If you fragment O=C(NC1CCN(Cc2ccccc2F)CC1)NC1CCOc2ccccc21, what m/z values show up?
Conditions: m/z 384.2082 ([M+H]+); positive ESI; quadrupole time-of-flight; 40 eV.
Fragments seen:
[235.1248,12] [209.1451,9] [192.1190,78] [133.0654,100] [109.0453,56] [105.0703,30].
